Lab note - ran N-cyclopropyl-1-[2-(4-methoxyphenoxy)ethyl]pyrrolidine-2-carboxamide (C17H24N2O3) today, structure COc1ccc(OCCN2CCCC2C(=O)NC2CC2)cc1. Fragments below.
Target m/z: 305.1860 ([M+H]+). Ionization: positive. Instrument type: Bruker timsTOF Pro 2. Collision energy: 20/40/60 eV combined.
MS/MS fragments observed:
82.066 4
96.081 14
97.089 13
151.076 5
220.135 100
305.187 23
CCS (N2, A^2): 174.8
